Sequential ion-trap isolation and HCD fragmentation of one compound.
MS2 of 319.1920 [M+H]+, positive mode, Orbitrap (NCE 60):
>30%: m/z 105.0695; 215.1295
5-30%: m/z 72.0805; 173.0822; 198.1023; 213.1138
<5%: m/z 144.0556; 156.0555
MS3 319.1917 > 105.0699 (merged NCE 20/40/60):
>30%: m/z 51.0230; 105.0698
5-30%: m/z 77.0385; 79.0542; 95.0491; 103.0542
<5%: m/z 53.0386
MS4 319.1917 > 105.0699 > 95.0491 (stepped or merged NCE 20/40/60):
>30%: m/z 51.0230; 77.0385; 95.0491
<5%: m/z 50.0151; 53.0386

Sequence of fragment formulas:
C20H23N4+ -(C12H14N4)-> C8H9+
Candidate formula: C20H22N4. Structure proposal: n1c(N2CCCC2)nc2ccccc2c1NC(C)c1ccccc1. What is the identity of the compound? importazole.
